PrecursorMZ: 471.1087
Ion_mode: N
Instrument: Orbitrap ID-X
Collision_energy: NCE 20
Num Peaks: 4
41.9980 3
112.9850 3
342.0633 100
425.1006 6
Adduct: [M+HCOO]-
Candidate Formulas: C22H15ClN8 (-0.8 ppm), C15H29ClF2O5S2 (-1.9 ppm), C21H19ClN4O4 (+2.4 ppm), C12H24ClN8O3PS (-3.1 ppm), C16H24F6O2S2 (-4.0 ppm); 136 CHNOPSFCl formulas within 5 ppm
Formula: C21H19ClN4O4
Fragments: 425.1006 C21H18ClN4O4-, 41.9980 CNO-
Class: Organoheterocyclic compounds > Quinolines and derivatives > Quinoline carboxamides
Name: Lenvatinib
Smiles: COc1cc2nccc(Oc3ccc(NC(=O)NC4CC4)c(Cl)c3)c2cc1C(N)=O
